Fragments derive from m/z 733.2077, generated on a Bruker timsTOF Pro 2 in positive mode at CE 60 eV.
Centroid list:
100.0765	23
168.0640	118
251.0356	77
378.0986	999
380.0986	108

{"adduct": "[2M+Na]+", "neutral_mass": "355.1090", "formula": "C16H21NO6S", "precursor_ion": "C32H42N2NaO12S2+", "fragments": "378.0986 C16H21NNaO6S+, 168.0640 C6H11NNaO3+", "rdbe": "7", "groups": "carboxylic acid; sulfonamide; benzene ring; morpholine", "smiles": "CC1OCCN(S(=O)(=O)c2cccc3c2OC(C)(C)C3)C1C(=O)O", "name": "(2R,3S)-4-[(2,2-dimethyl-2,3-dihydro-1-benzofuran-7-yl)sulfonyl]-2-methylmorpholine-3-carboxylic acid"}
